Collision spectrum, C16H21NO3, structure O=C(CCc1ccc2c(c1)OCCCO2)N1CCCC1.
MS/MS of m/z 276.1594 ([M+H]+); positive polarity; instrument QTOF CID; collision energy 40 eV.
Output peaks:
abundant [>30%]: 135.0444 [C8H7O2+] / 163.0758 [C10H11O2+] | less abundant [5-30%]: 72.0811 [C4H10N+] / 107.0493 [C7H7O+] / 117.0703 [C9H9+] / 123.0443 [C7H7O2+] / 135.0808 [C9H11O+] | low abundance [<5%]: 77.0388 [C6H5+] / 79.0549 [C6H7+] / 91.0548 [C7H7+] / 115.0544 [C9H7+]
